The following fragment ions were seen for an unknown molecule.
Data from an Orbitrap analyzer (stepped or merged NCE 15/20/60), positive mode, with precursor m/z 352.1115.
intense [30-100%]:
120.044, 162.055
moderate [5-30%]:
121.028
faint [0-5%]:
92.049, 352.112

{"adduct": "[M+H]+", "formula": "C19H17N3O2S", "class": "Benzenoids > Benzene and substituted derivatives > Anilides", "groups": "amide, aniline nitrogen, benzene ring, thiophene", "smiles": "CC(=O)Nc1ccc(C(=O)Nc2cc(-c3cccs3)ccc2N)cc1"}
